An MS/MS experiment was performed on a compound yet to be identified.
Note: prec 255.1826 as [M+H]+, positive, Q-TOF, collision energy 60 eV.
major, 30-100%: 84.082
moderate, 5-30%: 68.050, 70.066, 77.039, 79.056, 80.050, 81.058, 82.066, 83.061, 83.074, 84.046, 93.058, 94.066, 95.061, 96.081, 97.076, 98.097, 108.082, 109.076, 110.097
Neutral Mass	254.1743
Fragments	108.082 C7H10N+, 98.097 C6H12N+, 96.081 C6H10N+, 94.066 C6H8N+, 84.082 C5H10N+, 82.066 C5H8N+, 70.066 C4H8N+, 68.050 C4H6N+
Formula	C12H22N4O2
Rdbe	4
Smiles	COCC1CN(Cc2cn(C)nn2)CC(C)(C)O1
